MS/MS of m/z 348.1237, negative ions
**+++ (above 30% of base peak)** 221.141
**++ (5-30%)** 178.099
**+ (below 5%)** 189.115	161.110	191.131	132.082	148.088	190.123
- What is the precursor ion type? [M-H]-
- Computed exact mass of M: 349.1306
- Deduce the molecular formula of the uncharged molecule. C16H20ClN5O2
- Top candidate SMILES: COCc1n[nH]c(C2CN(C(=O)c3cc(Cl)c[nH]3)CC2C2CC2)n1
- Instrument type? Bruker timsTOF Pro 2
- CE: 40 eV
- CCS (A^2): 193.1
